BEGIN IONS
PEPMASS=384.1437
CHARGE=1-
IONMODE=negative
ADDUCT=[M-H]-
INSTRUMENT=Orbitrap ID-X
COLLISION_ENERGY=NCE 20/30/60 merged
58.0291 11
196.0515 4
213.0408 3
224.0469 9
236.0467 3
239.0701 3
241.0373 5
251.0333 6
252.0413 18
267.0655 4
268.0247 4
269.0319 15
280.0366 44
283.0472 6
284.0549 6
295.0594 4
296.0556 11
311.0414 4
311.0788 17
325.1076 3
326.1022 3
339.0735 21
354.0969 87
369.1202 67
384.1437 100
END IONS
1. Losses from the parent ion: CH3 (a methyl radical) to 369.1202
2. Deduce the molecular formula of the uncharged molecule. C21H23NO6
3. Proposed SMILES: COc1c(O)cc2c(c1OC)-c1ccc(OC)c(=O)cc1C(NC(C)=O)CC2
4. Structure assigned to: 3-Desmethylcolchicine
